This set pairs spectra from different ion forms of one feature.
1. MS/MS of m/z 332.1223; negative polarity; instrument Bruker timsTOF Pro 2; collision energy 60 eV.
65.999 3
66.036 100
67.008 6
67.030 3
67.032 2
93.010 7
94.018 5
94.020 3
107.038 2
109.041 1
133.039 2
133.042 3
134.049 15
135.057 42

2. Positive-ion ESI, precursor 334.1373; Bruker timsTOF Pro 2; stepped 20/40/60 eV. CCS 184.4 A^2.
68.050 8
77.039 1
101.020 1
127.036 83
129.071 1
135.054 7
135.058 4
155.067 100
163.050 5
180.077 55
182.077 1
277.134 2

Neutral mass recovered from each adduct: 333.1296 from 332.1223 as [M-H]-; 333.1300 from 334.1373 as [M+H]+.
formula	C17H17F2N3O2
fragments	from the [M+H]+ precursor, 180.077 C8H10N3O2+, 163.050 C8H7N2O2+, 155.067 C9H9F2+, 135.054 C7H7N2O+, 68.050 C4H6N+
name	2-cyclopropyl-N-[2-(3,4-difluorophenyl)propan-2-yl]-6-oxo-1,6-dihydropyrimidine-4-carboxamide
smiles	CC(C)(NC(=O)c1cc(=O)[nH]c(C2CC2)n1)c1ccc(F)c(F)c1
